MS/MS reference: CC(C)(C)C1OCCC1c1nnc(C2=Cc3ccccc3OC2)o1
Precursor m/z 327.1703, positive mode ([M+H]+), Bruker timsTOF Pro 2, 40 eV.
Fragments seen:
159.0445 100
173.0715 100 C10H9N2O+
241.0979 39 C14H13N2O2+
131.0496 36 C9H7O+
227.0821 18 C13H11N2O2+
109.0402 18 C5H5N2O+
115.0545 17 C9H7+
146.0606 13 C9H8NO+
213.1030 10 C13H13N2O+
171.0559 9 C10H7N2O+
158.0608 9 C10H8NO+
156.0447 8 C10H6NO+
185.0718 7 C11H9N2O+
157.0552 6
103.0545 6 C8H7+
144.0574 5
327.1709 5 C19H23N2O3+
91.0546 5 C7H7+
118.0655 5
